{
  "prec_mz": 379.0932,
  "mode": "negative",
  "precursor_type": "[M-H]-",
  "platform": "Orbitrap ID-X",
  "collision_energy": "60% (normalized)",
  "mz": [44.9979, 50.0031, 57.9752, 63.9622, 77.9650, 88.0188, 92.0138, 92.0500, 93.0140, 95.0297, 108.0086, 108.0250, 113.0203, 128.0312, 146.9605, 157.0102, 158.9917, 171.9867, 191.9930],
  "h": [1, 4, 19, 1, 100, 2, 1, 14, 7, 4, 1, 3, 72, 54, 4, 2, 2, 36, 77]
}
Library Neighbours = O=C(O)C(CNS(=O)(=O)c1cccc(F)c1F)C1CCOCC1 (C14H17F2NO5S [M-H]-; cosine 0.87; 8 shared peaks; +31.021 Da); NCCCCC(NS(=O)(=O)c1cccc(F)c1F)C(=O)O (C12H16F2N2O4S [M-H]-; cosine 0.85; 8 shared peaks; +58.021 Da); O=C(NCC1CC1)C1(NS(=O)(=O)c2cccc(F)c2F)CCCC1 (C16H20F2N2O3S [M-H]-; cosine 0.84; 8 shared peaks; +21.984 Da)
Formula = C18H18F2N2O3S
Smiles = O=C(Nc1ccccc1)C1CCN(S(=O)(=O)c2cccc(F)c2F)CC1
